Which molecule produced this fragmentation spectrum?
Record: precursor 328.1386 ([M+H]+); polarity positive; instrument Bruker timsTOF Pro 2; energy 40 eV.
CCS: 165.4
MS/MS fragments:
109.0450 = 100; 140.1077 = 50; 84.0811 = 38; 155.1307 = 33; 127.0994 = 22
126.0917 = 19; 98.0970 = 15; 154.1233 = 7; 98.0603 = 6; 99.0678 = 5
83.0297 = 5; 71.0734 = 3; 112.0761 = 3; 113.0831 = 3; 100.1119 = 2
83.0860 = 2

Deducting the [M+H]+ adduct from the precursor gives 328.1386 - 1.0073 = 327.1313 Da.
formula_candidates=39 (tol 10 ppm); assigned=C16H22FNO3S; error=+2.7 ppm; rdbe=6
The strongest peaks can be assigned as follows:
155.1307 C9H17NO+, loss of C7H6FO2S
140.1077 C8H14NO+, loss of C8H9FO2S
127.0994 C7H13NO+, loss of C9H10FO2S
109.0450 C7H6F+, loss of C9H17NO3S; fluorobenzyl
84.0811 C5H10N+, loss of C11H13FO3S; tetrahydropyridinium (piperidine type)
Matched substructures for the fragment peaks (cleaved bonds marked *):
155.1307 *C(C)C(=O)N1CCC(C)CC1
127.0994 *C(=O)N1CCC(C)CC1
109.0450 *Cc1cccc(F)c1
84.0811 *C1CCN(*)CC1
So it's CC1CCN(C(=O)C(C)S(=O)(=O)Cc2cccc(F)c2)CC1, which fits C16H22FNO3S.
